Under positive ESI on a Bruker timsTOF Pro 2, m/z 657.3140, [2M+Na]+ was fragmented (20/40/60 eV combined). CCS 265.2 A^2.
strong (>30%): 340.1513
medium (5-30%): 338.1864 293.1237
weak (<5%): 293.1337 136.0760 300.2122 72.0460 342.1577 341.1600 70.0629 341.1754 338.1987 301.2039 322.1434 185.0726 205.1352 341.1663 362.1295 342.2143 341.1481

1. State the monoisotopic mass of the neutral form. 317.1627
2. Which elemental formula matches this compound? C18H23NO4
3. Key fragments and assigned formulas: 340.1513 C18H23NNaO4+, 136.0760 C8H10NO+, 72.0460 C3H6NO+
4. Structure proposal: O=C(O)CN(C(=O)c1ccc2c(c1)CCCC2)C1CCOCC1
